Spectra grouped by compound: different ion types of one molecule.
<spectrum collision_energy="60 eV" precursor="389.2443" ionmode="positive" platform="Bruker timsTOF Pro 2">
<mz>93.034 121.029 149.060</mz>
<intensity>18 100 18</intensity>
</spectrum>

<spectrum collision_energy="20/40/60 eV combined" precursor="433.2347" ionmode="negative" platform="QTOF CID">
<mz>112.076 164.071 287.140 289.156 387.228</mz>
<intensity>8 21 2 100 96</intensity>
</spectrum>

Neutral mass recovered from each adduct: 388.2370 from 389.2443 as [M+H]+; 388.2365 from 433.2347 as [M+HCOO]-.
{"formula": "C22H32N2O4", "fragments": "from the [M+HCOO]- precursor, 387.228 C22H31N2O4-, 289.156 C16H21N2O3-, 164.071 C9H10NO2-, 112.076 C6H10NO-", "smiles": "CCOc1ccc(C(=O)N2CCC(NC(=O)CC3(O)CCCCC3)CC2)cc1"}
